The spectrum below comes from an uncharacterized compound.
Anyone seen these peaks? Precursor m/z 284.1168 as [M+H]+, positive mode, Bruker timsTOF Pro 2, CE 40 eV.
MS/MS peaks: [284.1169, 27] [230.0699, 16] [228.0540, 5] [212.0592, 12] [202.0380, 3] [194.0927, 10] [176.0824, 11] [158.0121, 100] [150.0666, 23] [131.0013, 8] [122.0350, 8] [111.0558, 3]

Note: [M+H]+ assumed; M = 284.1168 - 1.0073 = 283.1095 Da.
We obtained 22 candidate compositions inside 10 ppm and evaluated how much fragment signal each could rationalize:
C8H15F2N5O4 +1.1 ppm, 66%
C10H21NO6S +2.0 ppm, 71%
C13H18ClN3O2 +2.7 ppm, 100%
C12H18N3O3P +3.3 ppm, 100%
C14H13N5O2 +9.2 ppm, 84%
Explained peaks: C13H18ClN3O2 ties C12H18N3O3P. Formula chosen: C13H18ClN3O2 (+2.7 ppm, RDBE 6).
Fragment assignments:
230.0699 C9H13ClN3O2+, loss of C4H6
212.0592 C9H11ClN3O+, loss of C4H8O
176.0824 C9H10N3O+, loss of C4H9ClO
158.0121 C5H5ClN3O+, loss of C8H14O
150.0666 C7H8N3O+, loss of C6H11ClO
Give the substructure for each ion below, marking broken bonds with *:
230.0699 *OC1CCN(c2cn[nH]c(=O)c2Cl)CC1
212.0592 *C1CCN(c2cn[nH]c(=O)c2Cl)CC1
176.0824 *c1c(N2CCC(*)CC2)cn[nH]c1=O
Best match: C1CN(c2cn[nH]c(=O)c2Cl)CCC1OCC1CC1 [C13H18ClN3O2]
